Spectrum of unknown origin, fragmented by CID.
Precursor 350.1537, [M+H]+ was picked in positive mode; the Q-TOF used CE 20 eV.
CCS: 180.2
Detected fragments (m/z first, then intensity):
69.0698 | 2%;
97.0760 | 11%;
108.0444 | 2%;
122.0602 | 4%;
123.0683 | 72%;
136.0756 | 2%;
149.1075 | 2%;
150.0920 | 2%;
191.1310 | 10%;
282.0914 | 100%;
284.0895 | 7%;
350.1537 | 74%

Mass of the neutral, [M+H]+ basis: 350.1537 - 1.0073 = 349.1464 Da
61 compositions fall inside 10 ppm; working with C17H23N3O3S (+1.2 ppm; RDBE 8).
Can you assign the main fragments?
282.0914 C12H16N3O3S+, loss of C5H8
191.1310 C12H17NO+, loss of C5H7N2O2S
123.0683 C7H9NO+, loss of C10H15N2O2S
122.0602 C7H8NO+, loss of C10H16N2O2S
97.0760 C5H9N2+, loss of C12H15NO3S
Result: N-(1-cyclopropylethyl)-N-(4-methoxyphenyl)-1,2-dimethyl-1H-imidazole-4-sulfonamide | C17H23N3O3S | COc1ccc(N(C(C)C2CC2)S(=O)(=O)c2cn(C)c(C)n2)cc1
